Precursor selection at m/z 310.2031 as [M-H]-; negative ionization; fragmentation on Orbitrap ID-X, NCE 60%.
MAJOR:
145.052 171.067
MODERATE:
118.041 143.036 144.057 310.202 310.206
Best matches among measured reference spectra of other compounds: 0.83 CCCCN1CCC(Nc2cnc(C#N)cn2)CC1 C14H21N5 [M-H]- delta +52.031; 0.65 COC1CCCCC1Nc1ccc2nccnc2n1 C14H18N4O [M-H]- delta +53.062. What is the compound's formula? C18H25N5. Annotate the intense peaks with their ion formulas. 171.067 C9H7N4-, 145.052 C7H5N4-, 144.057 C8H6N3-, 143.036 C7H3N4-. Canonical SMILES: c1cc2c(NC3CCN(CC4CCCC4)CC3)ncnc2cn1.
